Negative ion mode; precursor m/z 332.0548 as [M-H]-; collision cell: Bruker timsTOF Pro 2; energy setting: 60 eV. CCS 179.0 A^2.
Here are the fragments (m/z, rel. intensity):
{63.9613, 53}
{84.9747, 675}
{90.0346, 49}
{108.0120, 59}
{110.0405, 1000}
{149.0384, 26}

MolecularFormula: C12H16FN3O3S2. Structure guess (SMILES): CN(C)S(=O)(=O)N1CSCC1C(=O)Nc1ccc(F)cc1.
